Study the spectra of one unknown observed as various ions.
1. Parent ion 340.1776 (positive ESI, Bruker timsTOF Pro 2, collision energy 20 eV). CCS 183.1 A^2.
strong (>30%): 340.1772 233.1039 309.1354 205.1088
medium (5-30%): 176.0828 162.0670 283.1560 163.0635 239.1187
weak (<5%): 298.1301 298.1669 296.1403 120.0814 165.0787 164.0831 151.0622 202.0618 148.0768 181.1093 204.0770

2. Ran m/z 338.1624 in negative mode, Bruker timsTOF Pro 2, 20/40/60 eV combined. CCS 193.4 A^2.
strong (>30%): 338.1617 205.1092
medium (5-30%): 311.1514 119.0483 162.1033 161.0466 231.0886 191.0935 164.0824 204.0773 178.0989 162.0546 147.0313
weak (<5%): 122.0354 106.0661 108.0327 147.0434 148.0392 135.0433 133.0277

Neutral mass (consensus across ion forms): 339.1703 from 340.1776 as [M+H]+; 339.1697 from 338.1624 as [M-H]-
FORMULA: C18H21N5O2
FRAGMENTS: from the [M-H]- precursor, 231.0886 C11H11N4O2-, 205.1092 C10H13N4O-, 191.0935 C9H11N4O-, 161.0466 C7H5N4O-, 119.0483 C8H7O-
SMILES: CCCN(CC(=O)Nc1ccccc1C)c1ncnc2onc(C)c12
